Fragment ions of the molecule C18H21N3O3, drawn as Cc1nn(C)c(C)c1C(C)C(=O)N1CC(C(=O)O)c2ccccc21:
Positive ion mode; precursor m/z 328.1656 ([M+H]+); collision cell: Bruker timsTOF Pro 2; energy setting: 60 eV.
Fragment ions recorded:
mz | Int.
--- | ---
77.0394 | 2
79.0552 | 2
80.0505 | 10
81.0580 | 9
82.0658 | 37
91.0546 | 3
94.0658 | 5
95.0607 | 2
96.0812 | 10
108.0814 | 3
109.0769 | 6
111.0919 | 2
118.0655 | 5
121.0768 | 6
122.0843 | 12
123.0921 | 11
137.1079 | 100
144.0810 | 7
Ion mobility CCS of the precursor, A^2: 174.9
